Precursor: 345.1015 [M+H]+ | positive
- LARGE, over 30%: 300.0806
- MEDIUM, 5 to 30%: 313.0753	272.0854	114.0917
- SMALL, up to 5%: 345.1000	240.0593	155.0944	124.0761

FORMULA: C15H18ClFN2O4
NEUTRAL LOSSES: CH3NO (formamide (or NH3 + CO)) to 300.0806
RDBE: 7
SMILES: COCC1(C(N)=O)CCCN1C(=O)COc1ccc(Cl)c(F)c1
INSTRUMENT: Bruker timsTOF Pro 2
COLLISION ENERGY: 20 eV
CCS: 240.1
